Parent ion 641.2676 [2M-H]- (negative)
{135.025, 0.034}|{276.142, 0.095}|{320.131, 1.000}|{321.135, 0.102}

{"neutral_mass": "321.1376", "formula": "C17H20FNO4", "precursor_ion": "C34H39F2N2O8-", "smiles": "N(Cc1cc2cc(F)ccc2o1)CC(C(=O)O)C1CCOCC1", "name": "3-{[(5-fluoro-1-benzofuran-2-yl)methyl]amino}-2-(oxan-4-yl)propanoic acid", "instrument": "Bruker timsTOF Pro 2", "collision_energy": "40 eV", "ccs": "251.9"}
